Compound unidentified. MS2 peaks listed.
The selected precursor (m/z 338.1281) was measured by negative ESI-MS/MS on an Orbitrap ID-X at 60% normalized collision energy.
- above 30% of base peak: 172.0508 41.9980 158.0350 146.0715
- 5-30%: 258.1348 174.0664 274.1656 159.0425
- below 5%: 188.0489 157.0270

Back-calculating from [M-H]-, 338.1281 + 1.0073 yields a neutral mass of 339.1354 Da.
Got 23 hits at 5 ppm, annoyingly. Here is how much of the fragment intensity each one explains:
C16H22ClN3O3 +1.2 ppm, 96%
C15H22N3O4P +1.7 ppm, 96%
C14H18FN5O4 +3.2 ppm, 96%
C14H21N5O3S -3.3 ppm, 100%
C12H15F2N9O -4.1 ppm, 89%
C14H21N5O3S accounts for m/z 274.1656 as C14H20N5O-, something the runner-up C16H22ClN3O3 cannot do.
best_formula=C14H21N5O3S ppm_error=-3.3 rdbe=7
Candidate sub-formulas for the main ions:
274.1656 C14H20N5O-, loss of sulfur dioxide (O2S)
258.1348 C13H16N5O-, loss of CH4O2S
146.0715 C8H8N3-, loss of C6H12N2O3S
41.9980 CNO-, loss of C13H20N4O2S; cyanate
Bond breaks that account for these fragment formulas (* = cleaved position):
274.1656 *N(C)c1ccc(NC(=O)N2CCN(C)CC2)cc1N(*)C
Structure: CN1CCN(C(=O)Nc2ccc3c(c2)N(C)S(=O)(=O)N3C)CC1 (C14H21N5O3S).
